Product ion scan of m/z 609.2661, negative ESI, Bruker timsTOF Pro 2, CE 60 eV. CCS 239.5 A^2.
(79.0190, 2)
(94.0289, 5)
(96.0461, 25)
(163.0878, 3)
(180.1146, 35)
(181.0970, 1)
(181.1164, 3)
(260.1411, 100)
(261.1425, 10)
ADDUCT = [2M-H]-
NEUTRAL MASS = 305.1376
FORMULA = C15H19N3O4
RDBE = 8
GROUPS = carboxylic acid; amide; furan; pyrazole
SMILES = Cc1nn(C)c(C)c1C(C)C(=O)NCc1ccc(C(=O)O)o1
